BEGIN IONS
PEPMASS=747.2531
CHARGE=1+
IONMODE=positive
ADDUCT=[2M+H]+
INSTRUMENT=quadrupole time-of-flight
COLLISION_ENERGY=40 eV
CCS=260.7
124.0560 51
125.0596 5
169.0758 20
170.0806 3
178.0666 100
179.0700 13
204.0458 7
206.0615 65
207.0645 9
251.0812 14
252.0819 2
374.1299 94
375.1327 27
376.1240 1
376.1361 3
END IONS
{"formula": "C22H16FN3O2", "rdbe": "16", "groups": "lactam; benzene ring; aryl fluoride", "name": "1-(2-fluorophenyl)-4-[3-(naphthalen-2-yl)-1,2,4-oxadiazol-5-yl]pyrrolidin-2-one", "smiles": "c1(F)ccccc1N1CC(c2nc(-c3ccc4ccccc4c3)no2)CC1=O"}
